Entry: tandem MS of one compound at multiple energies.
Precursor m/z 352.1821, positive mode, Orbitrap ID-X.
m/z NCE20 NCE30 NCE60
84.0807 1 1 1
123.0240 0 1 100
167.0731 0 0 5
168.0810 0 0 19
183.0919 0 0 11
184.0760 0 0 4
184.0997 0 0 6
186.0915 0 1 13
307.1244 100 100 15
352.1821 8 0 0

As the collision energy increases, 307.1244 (C19H16FN2O+) gives way to 123.0240 (C7H4FO+) as the dominant ion.
Which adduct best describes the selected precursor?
[M+H]+
Annotated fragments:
307.1244 C19H16FN2O+; 183.0919 C12H11N2+; 168.0810 C12H10N+; 123.0240 C7H4FO+
Identify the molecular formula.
C21H22FN3O
Class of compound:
Indoles and derivatives / Carbazoles
Report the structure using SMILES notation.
CN(C)C1CCc2[nH]c3ccc(NC(=O)c4ccc(F)cc4)cc3c2C1
